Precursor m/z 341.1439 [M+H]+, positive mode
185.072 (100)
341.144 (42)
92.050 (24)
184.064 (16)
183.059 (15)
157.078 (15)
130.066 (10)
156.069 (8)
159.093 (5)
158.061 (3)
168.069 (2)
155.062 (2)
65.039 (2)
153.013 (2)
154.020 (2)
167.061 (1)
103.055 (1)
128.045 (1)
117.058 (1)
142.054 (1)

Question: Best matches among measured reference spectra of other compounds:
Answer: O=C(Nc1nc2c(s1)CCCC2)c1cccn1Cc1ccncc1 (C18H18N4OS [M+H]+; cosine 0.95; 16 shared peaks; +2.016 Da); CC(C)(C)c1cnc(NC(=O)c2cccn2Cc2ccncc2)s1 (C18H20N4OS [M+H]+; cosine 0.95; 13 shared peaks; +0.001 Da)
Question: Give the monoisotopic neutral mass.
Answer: 340.1358
Question: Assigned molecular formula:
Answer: C18H20N4OS
Question: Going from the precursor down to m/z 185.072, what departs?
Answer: C7H12N2S
Question: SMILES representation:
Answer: CCC(C)c1csc(NC(=O)c2cccn2Cc2ccncc2)n1
Question: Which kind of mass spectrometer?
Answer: Bruker timsTOF Pro 2
Question: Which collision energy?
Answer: 20/40/60 eV combined
Question: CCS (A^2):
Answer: 183.6
